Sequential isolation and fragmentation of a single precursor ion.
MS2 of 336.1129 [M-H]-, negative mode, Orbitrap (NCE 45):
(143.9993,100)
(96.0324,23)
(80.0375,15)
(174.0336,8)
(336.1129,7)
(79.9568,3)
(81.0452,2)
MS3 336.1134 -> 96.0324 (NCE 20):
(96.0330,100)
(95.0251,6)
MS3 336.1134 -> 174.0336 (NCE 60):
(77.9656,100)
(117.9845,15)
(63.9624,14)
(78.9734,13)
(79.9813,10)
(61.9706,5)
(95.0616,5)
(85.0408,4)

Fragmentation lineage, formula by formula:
C14H18N5O3S- -(C9H10N2O)-> C5H8N3O2S-
Q: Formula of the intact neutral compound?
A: C14H19N5O3S
Q: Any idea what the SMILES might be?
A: COc1ccnc(N2CCN(S(=O)(=O)c3cn[nH]c3C)CC2)c1
